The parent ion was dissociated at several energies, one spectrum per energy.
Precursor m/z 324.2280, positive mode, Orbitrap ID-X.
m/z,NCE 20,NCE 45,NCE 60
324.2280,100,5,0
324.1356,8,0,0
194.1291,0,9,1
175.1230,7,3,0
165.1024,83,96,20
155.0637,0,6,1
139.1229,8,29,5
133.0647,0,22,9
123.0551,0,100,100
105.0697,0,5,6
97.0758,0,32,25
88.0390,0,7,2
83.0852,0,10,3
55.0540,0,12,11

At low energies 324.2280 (C17H30N3O3+) dominates the spectrum; 123.0551 (C6H7N2O+) does so at high energies.
ADDUCT	[M+H]+
FRAGMENTS	165.1024 C9H13N2O+, 139.1229 C8H15N2+, 123.0551 C6H7N2O+, 97.0758 C5H9N2+, 55.0540 C4H7+
FORMULA	C17H29N3O3
SMILES	CCCn1nc(C)c(C(=O)NCC(CC)(CC)C(=O)OC)c1C
